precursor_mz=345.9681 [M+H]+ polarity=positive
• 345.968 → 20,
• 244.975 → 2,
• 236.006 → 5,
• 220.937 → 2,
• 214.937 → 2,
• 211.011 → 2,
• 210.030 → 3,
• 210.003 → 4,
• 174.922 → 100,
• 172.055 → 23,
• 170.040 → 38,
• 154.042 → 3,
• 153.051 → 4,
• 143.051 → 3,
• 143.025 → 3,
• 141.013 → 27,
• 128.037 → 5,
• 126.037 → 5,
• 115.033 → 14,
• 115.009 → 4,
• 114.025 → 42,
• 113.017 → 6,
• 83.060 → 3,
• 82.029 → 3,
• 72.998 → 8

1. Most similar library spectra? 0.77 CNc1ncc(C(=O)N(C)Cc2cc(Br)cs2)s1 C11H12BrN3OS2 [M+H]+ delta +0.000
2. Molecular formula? C11H12BrN3OS2
3. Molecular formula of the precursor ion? C11H13BrN3OS2+
4. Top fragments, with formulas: 174.922 C5H4BrS+; 172.055 C6H10N3OS+; 170.040 C6H8N3OS+; 141.013 C5H5N2OS+; 126.037 C6H8NS+; 115.033 C4H7N2S+; 114.025 C4H6N2S+; 113.017 C4H5N2S+
5. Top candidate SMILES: CNc1ncc(C(=O)N(C)Cc2sccc2Br)s1
6. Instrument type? Bruker timsTOF Pro 2
7. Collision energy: 40 eV
8. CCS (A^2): 167.6
